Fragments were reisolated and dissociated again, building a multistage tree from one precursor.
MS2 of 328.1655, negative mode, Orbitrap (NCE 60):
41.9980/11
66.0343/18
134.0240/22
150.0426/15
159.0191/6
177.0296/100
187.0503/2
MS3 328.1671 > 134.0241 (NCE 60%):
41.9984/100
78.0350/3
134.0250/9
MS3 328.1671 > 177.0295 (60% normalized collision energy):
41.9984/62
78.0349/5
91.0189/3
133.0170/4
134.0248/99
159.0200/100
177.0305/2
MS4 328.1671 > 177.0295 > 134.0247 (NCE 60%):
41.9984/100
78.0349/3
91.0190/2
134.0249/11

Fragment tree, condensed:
C18H22N3O3- -(C11H18N2O)-> C7H4NO2-
C18H22N3O3- -(C10H17N)-> C8H5N2O3- -(CHNO)-> C7H4NO2-
Identify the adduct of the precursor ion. [M-H]-
What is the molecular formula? C18H23N3O3
Output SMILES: COc1ccc(C(N)=O)cc1NC(=O)C(CC(C)C)n1cccc1
